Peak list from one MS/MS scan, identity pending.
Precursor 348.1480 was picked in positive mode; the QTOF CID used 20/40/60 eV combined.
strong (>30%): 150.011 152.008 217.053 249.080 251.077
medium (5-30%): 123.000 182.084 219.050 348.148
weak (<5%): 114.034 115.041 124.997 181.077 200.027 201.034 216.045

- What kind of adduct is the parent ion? [M+H]+
- So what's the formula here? C18H22ClN3O2
- What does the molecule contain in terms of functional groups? amide; methoxy; tertiary amine; nitrile; benzene ring; pyrrolidine; aryl chloride
- Structure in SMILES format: c1(Cl)ccc(CN2CC(OC)CC2C(=O)N2CCCC2)c(C#N)c1
